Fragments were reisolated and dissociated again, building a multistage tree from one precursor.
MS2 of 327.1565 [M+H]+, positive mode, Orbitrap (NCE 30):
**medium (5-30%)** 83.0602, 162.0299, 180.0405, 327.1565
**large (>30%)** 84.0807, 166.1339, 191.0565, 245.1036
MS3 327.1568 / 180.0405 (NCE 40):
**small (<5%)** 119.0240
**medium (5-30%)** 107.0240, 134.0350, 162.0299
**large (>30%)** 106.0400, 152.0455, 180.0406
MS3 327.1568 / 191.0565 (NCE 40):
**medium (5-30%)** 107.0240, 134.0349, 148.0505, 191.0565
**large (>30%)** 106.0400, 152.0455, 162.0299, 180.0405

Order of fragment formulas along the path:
C16H19N6O2+, minus C8H12N2 gives C8H7N4O2+
1. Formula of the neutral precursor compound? C16H18N6O2
2. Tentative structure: Cc1cnn(C2CCN(C(=O)c3ccnc4[nH]c(=O)[nH]c34)CC2)c1
